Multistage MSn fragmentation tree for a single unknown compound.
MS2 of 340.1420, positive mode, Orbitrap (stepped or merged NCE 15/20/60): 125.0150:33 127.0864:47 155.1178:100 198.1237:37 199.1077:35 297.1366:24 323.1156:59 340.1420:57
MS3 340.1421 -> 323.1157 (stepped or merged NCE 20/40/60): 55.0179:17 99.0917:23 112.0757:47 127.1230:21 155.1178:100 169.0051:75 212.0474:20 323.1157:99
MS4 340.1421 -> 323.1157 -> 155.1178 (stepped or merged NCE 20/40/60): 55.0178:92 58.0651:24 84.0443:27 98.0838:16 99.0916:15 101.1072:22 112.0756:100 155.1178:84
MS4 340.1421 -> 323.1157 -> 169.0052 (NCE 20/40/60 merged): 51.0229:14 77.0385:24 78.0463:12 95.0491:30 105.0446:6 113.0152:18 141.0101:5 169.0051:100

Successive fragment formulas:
C16H23ClN3O3+ -(H3N)-> C16H20ClN2O3+ -(C8H5ClO2)-> C8H15N2O+
1. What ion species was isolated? [M+H]+
2. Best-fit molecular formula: C16H22ClN3O3
3. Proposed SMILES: Cc1cc(Cl)ccc1OC(C)C(=O)N1CCCN(C(N)=O)CC1
